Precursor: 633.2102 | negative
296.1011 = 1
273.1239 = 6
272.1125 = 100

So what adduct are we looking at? [2M-H]-
From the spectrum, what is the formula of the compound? C17H19NO3S
Determine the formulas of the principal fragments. 272.1125 C16H18NOS-
Structure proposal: C(Cc1ccsc1)C(=O)Nc1ccc(C(C)(C)C(=O)O)cc1
Which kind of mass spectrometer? Bruker timsTOF Pro 2
Which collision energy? 40 eV
CCS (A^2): 245.1
